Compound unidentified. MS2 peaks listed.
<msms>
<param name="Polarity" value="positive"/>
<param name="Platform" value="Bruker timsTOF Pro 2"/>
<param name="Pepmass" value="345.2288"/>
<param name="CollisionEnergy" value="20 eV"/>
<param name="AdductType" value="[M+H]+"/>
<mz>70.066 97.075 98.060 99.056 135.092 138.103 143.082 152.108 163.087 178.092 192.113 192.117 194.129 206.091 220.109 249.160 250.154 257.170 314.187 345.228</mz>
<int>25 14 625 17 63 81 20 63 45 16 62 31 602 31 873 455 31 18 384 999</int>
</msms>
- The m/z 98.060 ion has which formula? C5H8NO+
- Neutral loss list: CH5N (methylamine) to 314.187
- Informative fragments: 70.066 = pyrrolinium (proline/pyrrolidine immonium)
- Neutral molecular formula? C19H28N4O2
- Elucidated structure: n1(C)ncc(C2C(C(=O)NCCC3=CCCCC3)CC(=O)N2C)c1C
